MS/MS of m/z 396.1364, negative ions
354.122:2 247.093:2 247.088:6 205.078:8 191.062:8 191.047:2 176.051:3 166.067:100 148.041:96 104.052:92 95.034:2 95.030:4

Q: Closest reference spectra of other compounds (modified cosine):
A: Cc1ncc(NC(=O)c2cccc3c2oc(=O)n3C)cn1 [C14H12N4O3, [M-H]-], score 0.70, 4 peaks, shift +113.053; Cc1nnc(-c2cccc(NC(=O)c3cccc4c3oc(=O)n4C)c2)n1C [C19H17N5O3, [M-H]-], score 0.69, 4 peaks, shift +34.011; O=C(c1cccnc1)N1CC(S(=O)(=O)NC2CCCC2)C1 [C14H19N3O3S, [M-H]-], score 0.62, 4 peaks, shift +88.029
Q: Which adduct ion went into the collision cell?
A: [M-H]-
Q: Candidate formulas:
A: C14H28N3O6PS (+0.1 ppm), C21H20FN3O4 (-0.3 ppm), C18H24ClF4NO2 (+1.3 ppm), C17H29Cl2NO5 (+3.5 ppm); 124 CHNOPSFCl formulas within 10 ppm
Q: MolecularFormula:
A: C21H20FN3O4
Q: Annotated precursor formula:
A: C21H19FN3O4-
Q: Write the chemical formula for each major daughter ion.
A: 247.088 C16H11N2O-; 191.062 C10H8FN2O-; 176.051 C10H7FNO-; 166.067 C9H9FNO-; 148.041 C8H6NO2-; 95.030 C6H4F-
Q: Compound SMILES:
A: CC(=O)N1CCC(NC(=O)c2cccc3c2oc(=O)n3C)c2ccc(F)cc2C1
Q: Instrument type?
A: Bruker timsTOF Pro 2
Q: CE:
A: 40 eV
Q: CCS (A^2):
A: 197.2
